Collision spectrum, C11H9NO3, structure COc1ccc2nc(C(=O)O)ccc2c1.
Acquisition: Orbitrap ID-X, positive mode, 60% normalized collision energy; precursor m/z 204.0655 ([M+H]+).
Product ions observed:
m/z: 77.0382; RelativeIntensity: 4; annotation: C6H5+ / m/z: 89.0382; RelativeIntensity: 9 / m/z: 95.0488; RelativeIntensity: 10 / m/z: 102.0460; RelativeIntensity: 3 / m/z: 103.0538; RelativeIntensity: 29 / m/z: 104.0491; RelativeIntensity: 6
m/z: 115.0413; RelativeIntensity: 23; annotation: C8H5N+ / m/z: 116.0253; RelativeIntensity: 3 / m/z: 119.0488; RelativeIntensity: 2 / m/z: 128.0491; RelativeIntensity: 8; annotation: C9H6N+ / m/z: 130.0648; RelativeIntensity: 5; annotation: C9H8N+ / m/z: 133.0519; RelativeIntensity: 3
m/z: 143.0362; RelativeIntensity: 42; annotation: C9H5NO+ / m/z: 158.0596; RelativeIntensity: 100; annotation: C10H8NO+ / m/z: 176.0703; RelativeIntensity: 14; annotation: C10H10NO2+
